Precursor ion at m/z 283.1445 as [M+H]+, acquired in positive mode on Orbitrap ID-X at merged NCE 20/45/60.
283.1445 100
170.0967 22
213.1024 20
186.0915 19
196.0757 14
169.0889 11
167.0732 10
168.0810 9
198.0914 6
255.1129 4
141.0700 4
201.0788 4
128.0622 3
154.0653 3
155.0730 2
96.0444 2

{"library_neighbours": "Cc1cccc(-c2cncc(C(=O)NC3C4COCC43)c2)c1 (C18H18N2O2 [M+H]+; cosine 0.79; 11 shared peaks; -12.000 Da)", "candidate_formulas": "C17H18N2O2 (+1.4 ppm), C12H21F3N2S (-1.9 ppm), C7H16F2N8O2 (+2.8 ppm), C12H19ClN6 (+4.4 ppm); 12 CHNOPSFCl formulas within 5 ppm", "formula": "C17H18N2O2", "precursor_ion": "C17H19N2O2+", "smiles": "O=C(NC1CCOC1)c1cncc(-c2cccc(C)c2)c1"}
